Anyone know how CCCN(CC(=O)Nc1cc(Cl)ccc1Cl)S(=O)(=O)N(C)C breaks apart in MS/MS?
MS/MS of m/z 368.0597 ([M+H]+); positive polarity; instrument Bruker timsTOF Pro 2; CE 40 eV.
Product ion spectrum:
72.081 (23), 108.012 (100), 132.961 (24), 136.043 (39), 153.022 (13), 159.972 (96), 173.988 (34), 179.085 (30), 195.069 (14)
Ion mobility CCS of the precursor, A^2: 182.0
